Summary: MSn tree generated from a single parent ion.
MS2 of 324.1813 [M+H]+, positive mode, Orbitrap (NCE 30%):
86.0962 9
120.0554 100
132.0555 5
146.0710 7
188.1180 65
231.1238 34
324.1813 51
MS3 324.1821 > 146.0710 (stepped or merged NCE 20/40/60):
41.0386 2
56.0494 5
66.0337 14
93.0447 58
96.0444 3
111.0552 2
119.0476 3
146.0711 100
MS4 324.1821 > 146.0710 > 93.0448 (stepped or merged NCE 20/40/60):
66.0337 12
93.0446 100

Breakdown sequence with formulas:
C18H22N5O+ -(C10H14N2O)-> C8H8N3+ -(C3H3N)-> C5H5N2+
Formula	C18H21N5O
Smiles	CC(C)CC(NC(=O)Nc1ccccc1)c1nnc2ccccn12
